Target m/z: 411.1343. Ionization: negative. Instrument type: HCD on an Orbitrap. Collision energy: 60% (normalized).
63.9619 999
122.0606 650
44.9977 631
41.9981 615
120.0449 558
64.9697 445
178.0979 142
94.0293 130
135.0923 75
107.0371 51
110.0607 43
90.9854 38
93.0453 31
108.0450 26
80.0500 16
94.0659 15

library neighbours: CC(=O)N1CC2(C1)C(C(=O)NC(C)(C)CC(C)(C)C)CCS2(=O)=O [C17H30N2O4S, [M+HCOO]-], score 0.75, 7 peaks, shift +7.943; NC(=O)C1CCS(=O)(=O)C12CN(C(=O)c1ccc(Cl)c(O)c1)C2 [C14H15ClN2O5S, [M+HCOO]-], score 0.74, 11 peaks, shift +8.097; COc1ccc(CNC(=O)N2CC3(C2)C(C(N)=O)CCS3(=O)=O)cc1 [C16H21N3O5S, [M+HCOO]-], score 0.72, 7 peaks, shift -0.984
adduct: [M+HCOO]-
candidate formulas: C16H22N4O4S (-0.2 ppm), C10H21F3N4O7 (-0.4 ppm), C12H25ClF2N2O6 (-2.2 ppm), C17H23FN4S2 (+3.5 ppm); 48 CHNOPSFCl formulas within 5 ppm
formula: C16H22N4O4S
fragments: 122.0606 C7H8NO-; 63.9619 O2S-; 41.9981 CNO-
smiles: N(c1ccc(C(=O)N2CC3(C2)C(C(N)=O)CCS3(=O)=O)cn1)C(C)C
